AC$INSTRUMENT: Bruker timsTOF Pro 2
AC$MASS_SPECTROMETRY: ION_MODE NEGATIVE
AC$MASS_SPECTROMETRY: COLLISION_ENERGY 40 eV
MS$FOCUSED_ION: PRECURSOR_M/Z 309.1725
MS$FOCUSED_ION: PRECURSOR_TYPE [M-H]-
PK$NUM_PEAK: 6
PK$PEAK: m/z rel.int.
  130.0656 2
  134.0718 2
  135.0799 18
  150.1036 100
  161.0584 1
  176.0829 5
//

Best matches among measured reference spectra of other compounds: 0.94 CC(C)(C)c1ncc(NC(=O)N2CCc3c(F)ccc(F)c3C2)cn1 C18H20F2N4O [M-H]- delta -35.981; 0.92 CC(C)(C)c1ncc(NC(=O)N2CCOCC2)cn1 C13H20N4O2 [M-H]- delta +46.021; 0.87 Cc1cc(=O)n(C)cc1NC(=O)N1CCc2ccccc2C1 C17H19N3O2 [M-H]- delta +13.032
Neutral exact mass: 310.1794
Anyone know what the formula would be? C18H22N4O
What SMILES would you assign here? CC(C)(C)c1ncc(NC(=O)N2CCc3ccccc3C2)cn1
Best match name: N-(2-tert-butylpyrimidin-5-yl)-1,2,3,4-tetrahydroisoquinoline-2-carboxamide
